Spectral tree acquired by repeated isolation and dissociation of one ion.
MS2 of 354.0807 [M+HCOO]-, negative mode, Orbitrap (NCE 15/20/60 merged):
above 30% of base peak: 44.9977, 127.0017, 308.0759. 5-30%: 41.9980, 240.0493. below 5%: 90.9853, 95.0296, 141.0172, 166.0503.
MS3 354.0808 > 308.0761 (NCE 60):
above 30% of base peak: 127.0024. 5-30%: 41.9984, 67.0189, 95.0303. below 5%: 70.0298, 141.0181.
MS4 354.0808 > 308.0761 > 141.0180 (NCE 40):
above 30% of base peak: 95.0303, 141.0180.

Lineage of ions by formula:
C16H17FNO5S- -(CH2O2)-> C15H15FNO3S- -(C8H9NO3)-> C7H6FS-
FORMULA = C15H16FNO3S
SMILES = CC(O)(CNC(=O)CSc1ccc(F)cc1)c1ccco1
